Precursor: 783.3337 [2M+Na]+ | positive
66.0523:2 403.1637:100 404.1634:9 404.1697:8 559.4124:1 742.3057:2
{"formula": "C20H23F3N2O2", "instrument": "Bruker timsTOF Pro 2", "collision_energy": "60 eV", "ccs": "254.2"}
